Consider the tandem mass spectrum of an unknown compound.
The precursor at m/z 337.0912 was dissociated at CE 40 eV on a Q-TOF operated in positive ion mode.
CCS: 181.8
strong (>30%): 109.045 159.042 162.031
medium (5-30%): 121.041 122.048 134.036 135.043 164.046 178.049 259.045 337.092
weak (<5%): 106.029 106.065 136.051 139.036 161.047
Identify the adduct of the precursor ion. [M+H]+. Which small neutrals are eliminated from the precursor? C6H6 (benzene) to 259.045. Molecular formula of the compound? C15H11F3N4O2. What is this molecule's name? 3-oxo-N-(2,2,2-trifluoro-1-phenylethyl)-2H,3H-[1,2,4]triazolo[4,3-a]pyridine-6-carboxamide. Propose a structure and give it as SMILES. O=C(NC(c1ccccc1)C(F)(F)F)c1ccc2n[nH]c(=O)n2c1.
